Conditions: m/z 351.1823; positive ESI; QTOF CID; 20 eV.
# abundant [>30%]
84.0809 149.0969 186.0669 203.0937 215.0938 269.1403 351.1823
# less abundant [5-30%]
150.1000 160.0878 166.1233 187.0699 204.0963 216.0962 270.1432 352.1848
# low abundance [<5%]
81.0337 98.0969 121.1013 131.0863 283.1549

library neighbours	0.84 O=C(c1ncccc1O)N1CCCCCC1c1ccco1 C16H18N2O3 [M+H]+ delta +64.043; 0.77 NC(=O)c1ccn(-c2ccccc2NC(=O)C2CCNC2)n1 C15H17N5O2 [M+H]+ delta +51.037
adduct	[M+H]+
formula	C20H22N4O2
smiles	CC1CCN(C(=O)Nc2ccn(-c3ccccc3)n2)C(c2ccco2)C1
